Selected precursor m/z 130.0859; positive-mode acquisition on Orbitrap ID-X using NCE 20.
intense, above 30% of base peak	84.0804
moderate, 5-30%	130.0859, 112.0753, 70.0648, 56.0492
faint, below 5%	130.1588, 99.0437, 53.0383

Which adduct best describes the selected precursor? [M+H]+
Give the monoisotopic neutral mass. 129.0790
Candidate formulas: C6H11NO2 (-2.8 ppm)
Give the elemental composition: C6H11NO2
Peak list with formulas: 112.0753 C6H10NO+; 84.0804 C5H10N+; 70.0648 C4H8N+; 56.0492 C3H6N+
Detected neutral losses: H2O (water) to 112.0753, CH2O2 (formic acid (or H2O + CO)) to 84.0804
SMILES: CNC1(C(=O)O)CCC1
What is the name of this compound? 1-(methylamino)cyclobutane-1-carboxylic acid
